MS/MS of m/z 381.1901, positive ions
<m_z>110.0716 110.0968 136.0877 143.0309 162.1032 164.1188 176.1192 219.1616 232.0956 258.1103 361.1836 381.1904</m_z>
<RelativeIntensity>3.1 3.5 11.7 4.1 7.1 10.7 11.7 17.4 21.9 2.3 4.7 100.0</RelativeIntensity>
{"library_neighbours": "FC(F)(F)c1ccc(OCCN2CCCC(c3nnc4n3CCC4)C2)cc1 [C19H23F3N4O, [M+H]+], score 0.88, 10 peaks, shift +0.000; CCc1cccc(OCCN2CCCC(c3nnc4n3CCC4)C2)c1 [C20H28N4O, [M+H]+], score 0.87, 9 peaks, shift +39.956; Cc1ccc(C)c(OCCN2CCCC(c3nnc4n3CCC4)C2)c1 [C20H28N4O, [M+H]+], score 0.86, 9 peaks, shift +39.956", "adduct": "[M+H]+", "neutral_mass": "380.1824", "candidate_formulas": "C19H23F3N4O (+1.1 ppm), C14H21FN10O2 (-1.2 ppm), C18H28ClF3N2O (-3.7 ppm), C16H24N6O5 (+5.3 ppm), C20H32Cl2F2 (-5.5 ppm); 70 CHNOPSFCl formulas within 10 ppm", "formula": "C19H23F3N4O", "fragments": "361.1836 C19H23F2N4O+; 232.0956 C11H13F3NO+; 143.0309 C7H5F2O+; 110.0968 C7H12N+; 110.0716 C5H8N3+", "neutral_losses": "FH (hydrogen fluoride) to 361.1836", "name": "3-{5H,6H,7H-pyrrolo[2,1-c][1,2,4]triazol-3-yl}-1-{2-[2-(trifluoromethyl)phenoxy]ethyl}piperidine", "smiles": "FC(F)(F)c1ccccc1OCCN1CCCC(c2nnc3n2CCC3)C1", "instrument": "Bruker timsTOF Pro 2", "collision_energy": "stepped 20/40/60 eV", "ccs": "183.1"}
